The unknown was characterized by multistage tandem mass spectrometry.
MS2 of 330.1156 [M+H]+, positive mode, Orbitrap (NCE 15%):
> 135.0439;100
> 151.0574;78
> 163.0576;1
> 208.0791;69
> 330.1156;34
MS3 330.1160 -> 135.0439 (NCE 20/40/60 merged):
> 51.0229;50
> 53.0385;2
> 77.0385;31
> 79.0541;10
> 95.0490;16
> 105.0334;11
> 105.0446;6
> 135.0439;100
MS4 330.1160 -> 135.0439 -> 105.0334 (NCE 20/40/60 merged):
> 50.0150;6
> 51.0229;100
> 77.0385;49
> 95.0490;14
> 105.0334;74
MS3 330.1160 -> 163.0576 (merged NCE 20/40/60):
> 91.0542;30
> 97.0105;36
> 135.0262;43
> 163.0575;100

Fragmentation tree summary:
C18H20NO3S+ -(C10H13NOS)-> C8H7O2+ -(CH2O)-> C7H5O+
C18H20NO3S+ -(C8H9NO3)-> C10H11S+
{"formula": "C18H19NO3S", "smiles": "O=C(NCc1ccc2c(c1)OCO2)C1(c2cccs2)CCCC1"}
